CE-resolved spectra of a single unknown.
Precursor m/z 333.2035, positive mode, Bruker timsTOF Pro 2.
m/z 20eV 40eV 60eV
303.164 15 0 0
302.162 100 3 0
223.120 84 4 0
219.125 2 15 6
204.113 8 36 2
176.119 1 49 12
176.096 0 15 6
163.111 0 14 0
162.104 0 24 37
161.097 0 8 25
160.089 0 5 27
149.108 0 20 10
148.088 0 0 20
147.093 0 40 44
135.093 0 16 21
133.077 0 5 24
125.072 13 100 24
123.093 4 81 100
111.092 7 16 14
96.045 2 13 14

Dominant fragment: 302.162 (C15H20N5O2+) at low energy, 123.093 (C7H11N2+) at high energy.
- State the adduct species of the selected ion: [M+H]+
- Annotated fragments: 302.162 C15H20N5O2+, 223.120 C10H15N4O2+, 219.125 C11H15N4O+, 204.113 C11H14N3O+, 176.119 C10H14N3+, 162.104 C9H12N3+, 160.089 C9H10N3+, 149.108 C9H13N2+
- Which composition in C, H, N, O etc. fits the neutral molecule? C16H24N6O2
- Structure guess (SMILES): c1(C)c(C2C(NCc3nc(CC)no3)CC(=O)N2C)c(C)nn1C
